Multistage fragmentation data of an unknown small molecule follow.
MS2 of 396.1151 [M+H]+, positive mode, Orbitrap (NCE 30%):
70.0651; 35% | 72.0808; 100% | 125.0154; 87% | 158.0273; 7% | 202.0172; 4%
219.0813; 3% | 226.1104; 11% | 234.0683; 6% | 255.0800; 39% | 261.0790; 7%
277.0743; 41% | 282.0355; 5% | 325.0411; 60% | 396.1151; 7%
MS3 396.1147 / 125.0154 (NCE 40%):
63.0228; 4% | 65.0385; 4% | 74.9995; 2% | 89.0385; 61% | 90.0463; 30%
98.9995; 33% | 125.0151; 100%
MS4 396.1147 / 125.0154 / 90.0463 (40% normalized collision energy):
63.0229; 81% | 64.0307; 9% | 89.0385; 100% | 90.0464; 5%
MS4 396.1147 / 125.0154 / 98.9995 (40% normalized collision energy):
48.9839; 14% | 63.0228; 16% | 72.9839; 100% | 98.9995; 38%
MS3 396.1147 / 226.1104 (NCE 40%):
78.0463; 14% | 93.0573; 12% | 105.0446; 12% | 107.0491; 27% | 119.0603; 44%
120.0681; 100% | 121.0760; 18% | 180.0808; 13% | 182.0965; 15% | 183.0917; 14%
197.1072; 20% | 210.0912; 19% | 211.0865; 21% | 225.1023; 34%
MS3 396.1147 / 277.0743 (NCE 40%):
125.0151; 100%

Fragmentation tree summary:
C18H23ClN3O3S+, minus C11H17N3O3S gives C7H6Cl+, minus Cl gives C7H6+
C18H23ClN3O3S+, minus C11H17N3O3S gives C7H6Cl+, minus C2H2 gives C5H4Cl+
{"formula": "C18H22ClN3O3S", "class": "Organic acids and derivatives > Carboxylic acids and derivatives > Carboxylic acid derivatives", "smiles": "Cc1[nH]c(C(=O)NCc2ccccc2Cl)c(C)c1S(=O)(=O)N1CCCC1", "name": "N-[(2-CHLOROPHENYL)METHYL]-3,5-DIMETHYL-4-(PYRROLIDINE-1-SULFONYL)-1H-PYRROLE-2-CARBOXAMIDE"}
